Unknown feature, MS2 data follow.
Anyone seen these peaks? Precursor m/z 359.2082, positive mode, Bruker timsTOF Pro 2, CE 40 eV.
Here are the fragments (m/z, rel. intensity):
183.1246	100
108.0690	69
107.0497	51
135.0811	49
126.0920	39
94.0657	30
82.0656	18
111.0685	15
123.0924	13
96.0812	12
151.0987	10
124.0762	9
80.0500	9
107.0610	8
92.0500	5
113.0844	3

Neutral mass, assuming [M+H]+: 359.2082 - 1.0073 = 358.2009 Da.
Elemental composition C19H26N4O3 (+1.2 ppm, RDBE 9), picked from 44 formulas within 10 ppm.
Here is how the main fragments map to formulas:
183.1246 C8H15N4O+, loss of C11H12O2
151.0987 C7H11N4+, loss of C12H16O3
135.0811 C9H11O+, loss of C10H16N4O2
126.0920 C7H12NO+, loss of C12H15N3O2
108.0690 C6H8N2+, loss of C13H19N2O3
107.0497 C7H7O+, loss of C12H20N4O2; hydroxybenzyl
96.0812 C6H10N+, loss of C13H17N3O3
94.0657 C6H8N+, loss of C13H19N3O3
82.0656 C5H8N+, loss of C14H19N3O3
The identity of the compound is CCOc1ccc(CCC(=O)N2CC(OC)C(c3cn(C)nn3)C2)cc1, formula C19H26N4O3.
